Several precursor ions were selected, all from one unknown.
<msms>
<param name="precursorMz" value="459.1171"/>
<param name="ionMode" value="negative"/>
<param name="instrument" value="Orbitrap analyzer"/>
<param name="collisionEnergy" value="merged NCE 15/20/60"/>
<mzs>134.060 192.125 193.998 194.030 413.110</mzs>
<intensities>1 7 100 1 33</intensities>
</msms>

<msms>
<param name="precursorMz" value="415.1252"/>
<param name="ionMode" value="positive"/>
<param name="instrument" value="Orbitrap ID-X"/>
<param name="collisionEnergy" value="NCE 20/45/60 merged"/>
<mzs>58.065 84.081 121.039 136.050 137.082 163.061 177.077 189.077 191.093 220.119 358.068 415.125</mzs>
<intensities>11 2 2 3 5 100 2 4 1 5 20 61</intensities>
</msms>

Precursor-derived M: 414.1189 from 459.1171 as [M+HCOO]-; 414.1179 from 415.1252 as [M+H]+.
{"formula": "C17H18ClF3N6O", "fragments": "from the [M+H]+ precursor, 358.068 C14H12ClF3N5O+; 220.119 C10H14N5O+; 163.061 C7H7N4O+; 137.082 C6H9N4+; 58.065 C3H8N+", "smiles": "CN1CCN(c2ncc(NC(=O)Nc3ccc(Cl)c(C(F)(F)F)c3)cn2)CC1"}
